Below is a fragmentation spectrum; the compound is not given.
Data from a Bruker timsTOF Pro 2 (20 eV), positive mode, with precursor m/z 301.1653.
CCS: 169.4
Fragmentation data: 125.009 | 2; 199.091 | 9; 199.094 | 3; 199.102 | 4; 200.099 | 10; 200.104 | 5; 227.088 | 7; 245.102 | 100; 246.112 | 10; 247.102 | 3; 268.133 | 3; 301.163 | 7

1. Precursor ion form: [M+H]+
2. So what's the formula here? C16H20N4O2
3. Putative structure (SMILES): CC(C)(C)OC(=O)C1CCCN1c1ccc2nccnc2n1
4. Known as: tert-butyl (2S)-1-{pyrido[2,3-b]pyrazin-6-yl}pyrrolidine-2-carboxylate
